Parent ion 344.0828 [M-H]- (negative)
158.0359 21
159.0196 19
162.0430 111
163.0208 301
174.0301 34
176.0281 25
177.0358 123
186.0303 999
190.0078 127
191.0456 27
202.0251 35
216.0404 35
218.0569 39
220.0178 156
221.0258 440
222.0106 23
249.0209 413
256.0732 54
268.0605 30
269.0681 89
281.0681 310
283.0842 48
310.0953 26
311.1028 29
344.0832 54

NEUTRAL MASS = 345.0896
FORMULA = C15H15N5O3S
SMILES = [nH]1c(SCc2cnn(C)c2)nc2nc(C)cc(C(=O)OC)c2c1=O
INSTRUMENT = Bruker timsTOF Pro 2
COLLISION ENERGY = 40 eV
CCS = 182.8
